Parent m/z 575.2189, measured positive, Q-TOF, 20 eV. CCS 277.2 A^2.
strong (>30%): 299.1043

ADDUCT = [2M+Na]+
NEUTRAL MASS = 276.1144
FORMULA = C11H20N2O4S
